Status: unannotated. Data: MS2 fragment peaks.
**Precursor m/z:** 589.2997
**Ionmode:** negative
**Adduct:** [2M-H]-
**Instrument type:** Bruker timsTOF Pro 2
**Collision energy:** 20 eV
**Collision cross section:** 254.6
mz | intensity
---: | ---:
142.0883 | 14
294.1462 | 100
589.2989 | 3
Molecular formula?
C14H21N3O4
Translate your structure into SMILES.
CC(C)c1cc(NC(=O)NC2CCC(C(=O)O)CC2)no1
